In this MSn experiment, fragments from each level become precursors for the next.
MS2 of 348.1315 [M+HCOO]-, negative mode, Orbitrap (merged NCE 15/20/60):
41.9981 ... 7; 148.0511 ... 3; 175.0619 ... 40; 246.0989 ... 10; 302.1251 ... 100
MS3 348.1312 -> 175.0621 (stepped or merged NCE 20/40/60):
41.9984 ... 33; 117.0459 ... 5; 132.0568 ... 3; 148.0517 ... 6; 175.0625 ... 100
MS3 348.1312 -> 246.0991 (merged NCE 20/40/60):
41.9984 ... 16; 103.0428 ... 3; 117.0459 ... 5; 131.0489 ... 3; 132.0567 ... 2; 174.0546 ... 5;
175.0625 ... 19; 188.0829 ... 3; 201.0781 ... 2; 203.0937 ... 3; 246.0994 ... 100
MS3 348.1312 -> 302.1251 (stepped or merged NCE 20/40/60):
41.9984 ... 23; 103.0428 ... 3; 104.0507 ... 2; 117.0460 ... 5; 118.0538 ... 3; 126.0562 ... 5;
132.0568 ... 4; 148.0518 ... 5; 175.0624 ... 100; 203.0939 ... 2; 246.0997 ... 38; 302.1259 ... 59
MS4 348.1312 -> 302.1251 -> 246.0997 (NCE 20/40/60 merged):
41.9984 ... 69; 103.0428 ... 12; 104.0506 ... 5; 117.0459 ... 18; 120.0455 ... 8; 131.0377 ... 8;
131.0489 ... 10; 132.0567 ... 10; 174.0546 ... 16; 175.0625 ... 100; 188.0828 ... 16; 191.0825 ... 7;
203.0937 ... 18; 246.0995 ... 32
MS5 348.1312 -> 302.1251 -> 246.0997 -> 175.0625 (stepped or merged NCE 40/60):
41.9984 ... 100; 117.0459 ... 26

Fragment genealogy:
C15H18N5O5- -(C7H11NO4)-> C8H7N4O-
C15H18N5O5- -(C4H6O3)-> C11H12N5O2-
C15H18N5O5- -(CH2O2)-> C14H16N5O3- -(C3H4O)-> C11H12N5O2- -(C3H5NO)-> C8H7N4O-
1. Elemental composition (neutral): C14H17N5O3
2. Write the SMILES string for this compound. CCC(=O)NC(C)C(=O)Nc1cccc(-c2n[nH]c(=O)[nH]2)c1
